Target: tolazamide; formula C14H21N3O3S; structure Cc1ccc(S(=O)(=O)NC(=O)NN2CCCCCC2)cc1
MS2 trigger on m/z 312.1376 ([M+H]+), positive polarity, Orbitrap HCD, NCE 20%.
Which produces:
mz  Int.  Annotation
61.040  100  CH5N2O+
68.049  118  C4H6N+
82.065  39  C5H8N+
96.081  29  C6H10N+
97.089  341  C6H11N+
98.096  221  C6H12N+
109.065  28
113.107  91  C6H13N2+
115.123  999  C6H15N2+
119.060  25
136.076  21
141.102  223  C7H13N2O+
155.016  142  C7H7O2S+
156.113  78  C7H14N3O+
157.121  67  C7H15N3O+
172.043  31  C7H10NO2S+
312.138  596  C14H22N3O3S+
